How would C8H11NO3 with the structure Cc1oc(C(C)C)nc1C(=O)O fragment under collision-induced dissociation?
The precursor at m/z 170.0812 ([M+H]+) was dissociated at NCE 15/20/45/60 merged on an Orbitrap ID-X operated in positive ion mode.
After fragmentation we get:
40.018 | 2 / 41.038 | 3 C3H5+ / 43.018 | 10 / 43.054 | 2 C3H7+ / 55.054 | 8 / 68.013 | 16 C3H2NO+ / 82.065 | 9 C5H8N+ / 110.060 | 3 C6H8NO+ / 128.034 | 3 C5H6NO3+ / 170.082 | 100
